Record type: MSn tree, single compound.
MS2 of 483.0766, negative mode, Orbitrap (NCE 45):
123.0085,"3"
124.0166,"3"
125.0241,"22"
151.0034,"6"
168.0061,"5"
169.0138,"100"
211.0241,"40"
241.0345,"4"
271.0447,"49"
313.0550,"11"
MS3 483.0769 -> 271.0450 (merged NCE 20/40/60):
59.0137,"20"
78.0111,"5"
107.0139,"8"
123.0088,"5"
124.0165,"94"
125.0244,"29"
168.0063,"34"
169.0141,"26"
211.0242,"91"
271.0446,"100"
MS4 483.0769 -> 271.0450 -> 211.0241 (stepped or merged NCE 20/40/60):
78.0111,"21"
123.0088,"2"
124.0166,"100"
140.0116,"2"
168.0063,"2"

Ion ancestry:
C20H19O14- -(C9H8O6)-> C11H11O8- -(C2H4O2)-> C9H7O6-
So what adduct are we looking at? [M-H]-. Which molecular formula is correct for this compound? C20H20O14. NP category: Shikimates and Phenylpropanoids; Phenolic acids (C6-C1). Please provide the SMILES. O=C(OCC1OC(OC(=O)c2cc(O)c(O)c(O)c2)C(O)C(O)C1O)c1cc(O)c(O)c(O)c1. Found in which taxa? Phyllanthus emblica, Terminalia chebula, Vachellia tortilis, Vachellia nilotica, among others.
